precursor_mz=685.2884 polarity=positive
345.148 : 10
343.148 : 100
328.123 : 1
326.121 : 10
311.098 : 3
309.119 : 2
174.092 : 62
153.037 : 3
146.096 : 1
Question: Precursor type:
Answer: [2M+H]+
Question: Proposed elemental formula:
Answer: C19H22N2O2S
Question: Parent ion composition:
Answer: C38H45N4O4S2+
Question: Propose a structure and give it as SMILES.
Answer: CS(=O)c1ccc(CNCc2cccc(N3CCCC3=O)c2)cc1
Question: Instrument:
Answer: Bruker timsTOF Pro 2
Question: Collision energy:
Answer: stepped 20/40/60 eV
Question: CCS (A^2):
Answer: 245.3
